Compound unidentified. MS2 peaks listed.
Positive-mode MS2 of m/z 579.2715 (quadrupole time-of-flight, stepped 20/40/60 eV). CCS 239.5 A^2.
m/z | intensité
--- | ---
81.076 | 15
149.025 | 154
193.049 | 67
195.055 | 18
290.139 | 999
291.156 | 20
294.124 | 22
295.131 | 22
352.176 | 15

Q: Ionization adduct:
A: [2M+H]+
Q: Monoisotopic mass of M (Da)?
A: 289.1314
Q: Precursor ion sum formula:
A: C32H39N2O8+
Q: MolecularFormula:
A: C16H19NO4
Q: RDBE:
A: 8
Q: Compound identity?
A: 4-{6-oxa-9-azaspiro[4.5]decane-9-carbonyl}benzoic acid
Q: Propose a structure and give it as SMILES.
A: C1CCCC12CN(C(=O)c1ccc(C(=O)O)cc1)CCO2
